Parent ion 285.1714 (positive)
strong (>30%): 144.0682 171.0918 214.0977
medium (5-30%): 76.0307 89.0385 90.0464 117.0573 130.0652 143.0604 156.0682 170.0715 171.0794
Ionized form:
[M+H]+
Neutral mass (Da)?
284.1637
Composition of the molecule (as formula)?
C16H20N4O
Which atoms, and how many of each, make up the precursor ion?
C16H21N4O+
What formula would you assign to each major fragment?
214.0977 C12H12N3O+; 171.0918 C11H11N2+; 170.0715 C10H8N3+; 156.0682 C10H8N2+; 144.0682 C9H8N2+; 143.0604 C9H7N2+; 117.0573 C8H7N+; 76.0307 C6H4+
Unsaturation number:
9
Inferred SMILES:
CC(NC(=O)N1CCCC1)c1ccc(-n2ccnc2)cc1
Instrument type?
Orbitrap ID-X, MSn scans merged into one pseudo-MS2
Which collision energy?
NCE 20/30/40/60 merged
